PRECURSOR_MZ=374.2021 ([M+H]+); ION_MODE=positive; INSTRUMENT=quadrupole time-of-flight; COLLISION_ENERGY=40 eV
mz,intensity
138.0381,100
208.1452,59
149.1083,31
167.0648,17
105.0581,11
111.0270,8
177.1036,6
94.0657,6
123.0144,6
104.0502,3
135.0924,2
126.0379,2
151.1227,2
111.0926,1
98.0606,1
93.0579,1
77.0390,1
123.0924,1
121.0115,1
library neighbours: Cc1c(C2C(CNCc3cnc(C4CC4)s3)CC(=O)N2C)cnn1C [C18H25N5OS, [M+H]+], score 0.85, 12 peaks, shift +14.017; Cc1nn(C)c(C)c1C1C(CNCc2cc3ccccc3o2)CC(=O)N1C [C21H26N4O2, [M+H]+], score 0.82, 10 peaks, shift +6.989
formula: C19H27N5OS
fragments: 208.1452 C11H18N3O+, 149.1083 C9H13N2+, 138.0381 C7H8NS+
smiles: Cc1nn(C)c(C)c1C1C(CNCc2cnc(C3CC3)s2)CC(=O)N1C
